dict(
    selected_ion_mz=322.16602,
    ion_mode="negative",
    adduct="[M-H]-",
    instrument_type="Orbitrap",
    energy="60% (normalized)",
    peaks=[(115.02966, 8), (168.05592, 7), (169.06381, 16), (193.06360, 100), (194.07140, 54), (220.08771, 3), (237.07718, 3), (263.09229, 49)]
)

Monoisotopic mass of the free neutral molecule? 323.1746. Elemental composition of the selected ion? C18H20N5O-. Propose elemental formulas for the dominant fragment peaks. 263.09229 C15H11N4O-; 194.07140 C12H8N3-; 193.06360 C12H7N3-. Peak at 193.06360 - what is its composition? C12H7N3-. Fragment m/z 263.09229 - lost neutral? C3H9N. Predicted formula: C18H21N5O. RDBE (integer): 11. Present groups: amide, tertiary amine, benzene ring, pyridine, imidazole. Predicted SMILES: CC(CN(C)C)NC(=O)c1cccc2[nH]c(-c3ccncc3)nc12.
